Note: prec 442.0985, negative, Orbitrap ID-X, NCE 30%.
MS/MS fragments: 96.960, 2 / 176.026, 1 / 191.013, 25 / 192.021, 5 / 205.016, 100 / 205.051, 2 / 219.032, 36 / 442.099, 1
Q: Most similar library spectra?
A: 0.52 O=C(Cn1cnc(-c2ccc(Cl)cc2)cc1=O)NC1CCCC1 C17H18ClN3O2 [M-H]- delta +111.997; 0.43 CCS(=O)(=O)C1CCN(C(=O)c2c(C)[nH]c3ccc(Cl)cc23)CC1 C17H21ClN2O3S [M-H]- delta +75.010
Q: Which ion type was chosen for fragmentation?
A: [M-H]-
Q: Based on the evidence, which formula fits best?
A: C22H22ClN3O3S
Q: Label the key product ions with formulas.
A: 219.032 C11H8ClN2O-
Q: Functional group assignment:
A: sulfonamide; benzene ring; aryl chloride
Q: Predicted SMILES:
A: O=c1ccc(-c2ccc(Cl)cc2)nn1CCNS(=O)(=O)c1ccc2c(c1)CCCC2
